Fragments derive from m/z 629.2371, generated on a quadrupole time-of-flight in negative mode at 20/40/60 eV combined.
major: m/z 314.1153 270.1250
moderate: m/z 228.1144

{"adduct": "[2M-H]-", "formula": "C16H17N3O4", "fragments": "314.1153 C16H16N3O4-; 270.1250 C15H16N3O2-; 228.1144 C13H14N3O-", "smiles": "Cc1nc(-c2cccc(C(=O)N3CCCC(C(=O)O)C3)c2)no1", "name": "1-[3-(5-methyl-1,2,4-oxadiazol-3-yl)benzoyl]piperidine-3-carboxylic acid"}
